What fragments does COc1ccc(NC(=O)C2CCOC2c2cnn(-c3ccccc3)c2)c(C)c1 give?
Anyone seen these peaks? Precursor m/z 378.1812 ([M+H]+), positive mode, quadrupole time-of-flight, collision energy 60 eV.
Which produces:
136.0768 = 100 C8H10NO+ | 93.0580 = 36 C6H7N+ | 121.0532 = 20 C7H7NO+ | 183.0925 = 20 C12H11N2+ | 77.0395 = 18 C6H5+ | 104.0507 = 12 C7H6N+ | 149.0482 = 9 C8H7NO2+ | 130.0661 = 8 C9H8N+ | 94.0653 = 8 C6H8N+ | 182.0846 = 8 C12H10N2+ | 106.0659 = 8 C7H8N+ | 155.0693 = 8 | 145.0769 = 8 C9H9N2+ | 181.0789 = 8 C12H9N2+ | 169.0790 = 7 C11H9N2+
